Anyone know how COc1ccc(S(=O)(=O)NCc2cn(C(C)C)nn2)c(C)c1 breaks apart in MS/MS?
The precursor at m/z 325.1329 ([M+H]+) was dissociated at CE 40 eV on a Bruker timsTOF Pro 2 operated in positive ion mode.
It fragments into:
strong (>30%): 121.065
medium (5-30%): 77.039 80.050 81.058 91.055 94.065 96.081 114.091 136.076 137.060 185.027
weak (<5%): 68.050 72.045 79.055 106.042 108.057
CCS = 177.6
